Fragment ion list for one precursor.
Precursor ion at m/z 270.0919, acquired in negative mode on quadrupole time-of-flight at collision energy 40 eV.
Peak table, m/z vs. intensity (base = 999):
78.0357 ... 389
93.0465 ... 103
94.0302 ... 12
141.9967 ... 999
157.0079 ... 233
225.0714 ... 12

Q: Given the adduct [M-H]-, what is the neutral mass? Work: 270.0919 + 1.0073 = 271.0992 Da.
Mass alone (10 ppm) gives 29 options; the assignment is C11H17N3O3S, error +0.4 ppm, RDBE 5.
Top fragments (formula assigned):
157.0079 C5H5N2O2S-, loss of C6H11NO
141.9967 C5H4NO2S-, loss of C6H12N2O
93.0465 C5H5N2-, loss of C6H11NO3S
78.0357 C5H4N-, loss of C6H12N2O3S
Explained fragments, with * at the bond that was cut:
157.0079 *NS(=O)(=O)c1cccnc1
141.9967 *S(=O)(=O)c1cccnc1
78.0357 *c1cccnc1
Hence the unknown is CCC(C)C(NS(=O)(=O)c1cccnc1)C(N)=O, corresponding to C11H17N3O3S.
